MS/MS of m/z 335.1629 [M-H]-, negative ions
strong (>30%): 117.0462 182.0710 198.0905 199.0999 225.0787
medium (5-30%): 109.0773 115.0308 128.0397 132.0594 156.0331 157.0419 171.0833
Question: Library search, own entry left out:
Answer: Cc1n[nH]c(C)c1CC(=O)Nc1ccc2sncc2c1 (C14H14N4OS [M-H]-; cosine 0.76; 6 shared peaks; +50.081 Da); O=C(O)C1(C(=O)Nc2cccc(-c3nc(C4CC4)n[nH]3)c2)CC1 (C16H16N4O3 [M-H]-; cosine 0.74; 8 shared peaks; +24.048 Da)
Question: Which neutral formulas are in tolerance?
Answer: C10H22ClFN10 (+0.1 ppm), C18H20N6O (+0.9 ppm), C20H26F2S (-6.4 ppm), C15H24N6OS (-9.1 ppm); 41 CHNOPSFCl formulas within 10 ppm
Question: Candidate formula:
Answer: C18H20N6O
Question: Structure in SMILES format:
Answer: c1(-c2cccc(NC(=O)c3c(C)nn(C)c3C)c2)nc(C2CC2)n[nH]1
Question: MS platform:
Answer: Bruker timsTOF Pro 2
Question: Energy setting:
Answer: 60 eV
Question: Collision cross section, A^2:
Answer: 186.9
